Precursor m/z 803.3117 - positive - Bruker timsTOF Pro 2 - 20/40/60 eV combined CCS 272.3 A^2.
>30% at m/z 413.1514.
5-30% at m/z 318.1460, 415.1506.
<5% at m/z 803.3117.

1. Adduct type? [2M+Na]+
2. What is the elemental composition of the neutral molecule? C20H26N2O4S
